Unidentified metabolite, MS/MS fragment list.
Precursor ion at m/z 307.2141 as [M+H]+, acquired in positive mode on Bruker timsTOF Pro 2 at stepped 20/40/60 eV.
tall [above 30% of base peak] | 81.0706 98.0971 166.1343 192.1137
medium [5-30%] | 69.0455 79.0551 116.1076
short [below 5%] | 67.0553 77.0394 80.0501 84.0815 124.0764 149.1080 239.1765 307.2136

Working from [M+H]+: M = 307.2141 - 1.0073 = 306.2068 Da.
Mass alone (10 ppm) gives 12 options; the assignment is C16H26N4O2, error +4.1 ppm, RDBE 6.
Can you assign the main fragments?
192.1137 C10H14N3O+, loss of C6H13NO
166.1343 C9H16N3+, loss of C7H11NO2
116.1076 C6H14NO+, loss of C10H13N3O
98.0971 C6H12N+, loss of C10H15N3O2
81.0706 C6H9+, loss of C10H18N4O2
79.0551 C6H7+, loss of C10H20N4O2
69.0455 C3H5N2+, loss of C13H22N2O2
Pieces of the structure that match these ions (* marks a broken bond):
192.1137 *C(=O)NC1CCCCC1n1cccn1
166.1343 *NC1CCCCC1n1cccn1
116.1076 *NC1CCC(OC)C1
98.0971 *NC1CCCCC1*
The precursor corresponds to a C16H26N4O2 species with structure COC1CCC(NC(=O)NC2CCCCC2n2cccn2)C1.
